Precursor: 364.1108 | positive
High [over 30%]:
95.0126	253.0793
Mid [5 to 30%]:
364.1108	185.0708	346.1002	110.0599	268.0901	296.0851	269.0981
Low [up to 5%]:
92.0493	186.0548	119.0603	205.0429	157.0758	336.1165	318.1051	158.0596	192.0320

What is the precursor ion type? [M+H]+. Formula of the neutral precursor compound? C20H17N3O2S. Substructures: amide; benzene ring; pyridine; furan; thiazole. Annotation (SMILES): c1cc2nc(N(Cc3ccccn3)C(=O)c3ccco3)sc2cc1CC. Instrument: Orbitrap ID-X. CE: 30% (normalized).
